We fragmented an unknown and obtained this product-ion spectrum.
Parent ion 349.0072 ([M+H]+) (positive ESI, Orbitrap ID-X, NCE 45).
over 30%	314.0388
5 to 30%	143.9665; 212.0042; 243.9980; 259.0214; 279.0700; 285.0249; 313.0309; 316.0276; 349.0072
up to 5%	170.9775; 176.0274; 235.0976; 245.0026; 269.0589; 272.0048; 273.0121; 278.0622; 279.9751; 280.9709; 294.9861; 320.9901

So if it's [M+H]+, the molecule itself is 349.0072 - 1.0073 = 347.9999 Da.
Mass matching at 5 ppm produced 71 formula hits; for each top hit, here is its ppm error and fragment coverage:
C15H10Cl2N4S -1.1 ppm, 94%
C9H9Cl2F3N4O3 -1.3 ppm, 84%
C10H7ClF2N6O2S -2.5 ppm, 92%
C10H13Cl2F2N2O3P -2.8 ppm, 83%
No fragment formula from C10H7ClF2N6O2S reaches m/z 279.0700, yet C15H10Cl2N4S explains it as C15H11N4S+.
C15H10Cl2N4S was retained as the molecular formula: -1.1 ppm, RDBE 12, best fragment agreement.
So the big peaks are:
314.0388 C15H11ClN4S+, loss of a chlorine radical (Cl)
313.0309 C15H10ClN4S+, loss of hydrogen chloride (ClH)
279.0700 C15H11N4S+, loss of Cl2
278.0622 C15H10N4S+, loss of Cl2H
212.0042 C8H7ClN3S+, loss of C7H4ClN
176.0274 C8H6N3S+, loss of C7H5Cl2N
143.9665 C5H3ClNS+, loss of C10H8ClN3
Give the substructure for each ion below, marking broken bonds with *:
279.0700 *c1cc2c(s1)-n1c(C)nnc1CN=C2c1ccccc1*
278.0622 *c1cc2c(s1)-n1c(C)nnc1CN=C2c1ccccc1*
212.0042 *Cc1nnc(C)n1-c1sc(Cl)cc1*
Compound: Cc1nnc2n1-c1sc(Cl)cc1C(c1ccccc1Cl)=NC2; Formula: C15H10Cl2N4S
